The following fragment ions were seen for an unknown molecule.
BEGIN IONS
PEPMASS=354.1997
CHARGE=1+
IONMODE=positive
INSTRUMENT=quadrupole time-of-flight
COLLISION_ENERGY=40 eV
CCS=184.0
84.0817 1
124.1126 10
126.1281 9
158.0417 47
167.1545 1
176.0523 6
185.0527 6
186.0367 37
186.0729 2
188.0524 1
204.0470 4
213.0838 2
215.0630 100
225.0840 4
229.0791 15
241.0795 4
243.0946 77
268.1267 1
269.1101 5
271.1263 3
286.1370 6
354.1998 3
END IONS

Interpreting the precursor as [M+H]+ gives M = 354.1997 - 1.0073, i.e. 353.1924 Da.
Accurate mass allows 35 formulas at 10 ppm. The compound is C18H25F2N3O2 (+2.7 ppm, 7 rings plus double bonds).
With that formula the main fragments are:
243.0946 C11H13F2N2O2+, loss of C7H13N
229.0791 C10H11F2N2O2+, loss of C8H15N
215.0630 C9H9F2N2O2+, loss of C9H17N
186.0367 C8H6F2NO2+, loss of C10H20N2
158.0417 C7H6F2NO+, loss of C11H20N2O
Fragment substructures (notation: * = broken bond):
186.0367 *C(=O)c1cc(OCC(F)F)ccn1
158.0417 *c1cc(OCC(F)F)ccn1
Note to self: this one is O=C(c1cc(OCC(F)F)ccn1)N1CCCN(C2CCCC2)CC1, C18H25F2N3O2.
